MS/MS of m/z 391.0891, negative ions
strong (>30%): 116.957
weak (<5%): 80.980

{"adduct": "[M-H]-", "candidate_formulas": "C19H21ClN2O3S (+0.6 ppm), C13H16F3N6O3P (-2.5 ppm), C14H23F3O5S2 (+6.3 ppm), C20H19F2O4P (-6.4 ppm); 187 CHNOPSFCl formulas within 10 ppm", "formula": "C19H21ClN2O3S", "smiles": "COc1cc(C(=O)N2CCC(C)(NC(=O)c3cc(Cl)cs3)C2)ccc1C", "name": "4-chloro-N-[1-(3-methoxy-4-methylbenzoyl)-3-methylpyrrolidin-3-yl]thiophene-2-carboxamide", "instrument": "Bruker timsTOF Pro 2", "collision_energy": "40 eV", "ccs": "194.1"}
